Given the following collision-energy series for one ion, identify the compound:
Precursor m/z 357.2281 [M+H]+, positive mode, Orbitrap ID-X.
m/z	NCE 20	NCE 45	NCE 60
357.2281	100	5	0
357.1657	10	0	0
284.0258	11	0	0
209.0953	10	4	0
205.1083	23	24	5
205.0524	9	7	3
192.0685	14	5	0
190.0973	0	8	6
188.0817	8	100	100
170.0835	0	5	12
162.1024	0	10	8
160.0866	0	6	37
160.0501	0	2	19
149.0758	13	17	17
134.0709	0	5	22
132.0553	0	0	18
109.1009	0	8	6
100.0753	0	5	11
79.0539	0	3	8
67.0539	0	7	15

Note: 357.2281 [C20H29N4O2+] is the top peak at low CE, replaced by 188.0817 [C10H10N3O+] once the energy is high.
Assign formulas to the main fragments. 205.1083 C10H13N4O+; 188.0817 C10H10N3O+; 160.0866 C9H10N3+; 160.0501 C8H6N3O+; 134.0709 C7H8N3+; 132.0553 C7H6N3+; 100.0753 C5H10NO+; 67.0539 C5H7+. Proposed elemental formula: C20H28N4O2. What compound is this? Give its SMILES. CCn1ncc2cc(C(=O)NC3CCC4(CCOCC4)CC3)c(C)nc21.
